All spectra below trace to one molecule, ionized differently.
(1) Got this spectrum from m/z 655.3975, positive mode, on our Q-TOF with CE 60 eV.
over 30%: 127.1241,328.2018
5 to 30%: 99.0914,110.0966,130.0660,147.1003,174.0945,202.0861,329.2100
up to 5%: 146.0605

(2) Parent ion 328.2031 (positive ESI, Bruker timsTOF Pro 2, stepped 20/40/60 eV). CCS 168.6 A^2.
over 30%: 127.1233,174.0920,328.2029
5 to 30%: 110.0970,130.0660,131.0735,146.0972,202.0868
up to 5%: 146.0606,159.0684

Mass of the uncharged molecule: 327.1951 from 655.3975 as [2M+H]+, 327.1958 from 328.2031 as [M+H]+.
FORMULA: C19H25N3O2
FRAGMENTS: from the [M+H]+ precursor, 174.0920 C11H12NO+, 146.0972 C10H12N+, 131.0735 C9H9N+, 130.0660 C9H8N+, 127.1233 C7H15N2+
SMILES: CCOc1cccc2[nH]cc(CC(=O)N3CC4CCN(C)C4C3)c12
